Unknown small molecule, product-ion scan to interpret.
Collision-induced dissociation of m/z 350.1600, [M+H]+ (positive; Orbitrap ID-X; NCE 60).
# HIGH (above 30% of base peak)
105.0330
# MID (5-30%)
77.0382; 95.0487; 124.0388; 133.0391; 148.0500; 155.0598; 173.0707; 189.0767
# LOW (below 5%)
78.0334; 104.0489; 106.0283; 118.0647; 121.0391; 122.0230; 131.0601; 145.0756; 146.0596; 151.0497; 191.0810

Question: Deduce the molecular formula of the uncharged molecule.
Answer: C19H19N5O2
Question: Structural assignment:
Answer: c1(N2CCC(NC(=O)c3ccccc3)C2)ncccc1-c1nc(C)no1
